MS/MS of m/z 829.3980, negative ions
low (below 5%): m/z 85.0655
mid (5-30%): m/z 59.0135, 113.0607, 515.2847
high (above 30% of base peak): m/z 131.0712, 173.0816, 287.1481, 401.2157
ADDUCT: [M+Cl]-
FORMULA: C38H66O17
FRAGMENTS: 515.2847 C26H43O10-, 401.2157 C20H33O8-, 173.0816 C8H13O4-, 131.0712 C6H11O3-, 113.0607 C6H9O2-, 59.0135 C2H3O2-
DIAGNOSTIC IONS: 59.0135 = acetate or sugar cross-ring ion
CLASS: Organic acids and derivatives > Carboxylic acids and derivatives > Hexacarboxylic acids and derivatives
GROUPS: ester; alcohol
SMILES: CCC(C)C(OC(C)=O)C(=O)OC(C(=O)OC(C(=O)OC(C(=O)OC(C(=O)OCC(O)C(O)C(O)C(O)CO)C(C)CC)C(C)CC)C(C)CC)C(C)CC
INSTRUMENT: Orbitrap ID-X
COLLISION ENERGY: NCE 20/30/60 merged
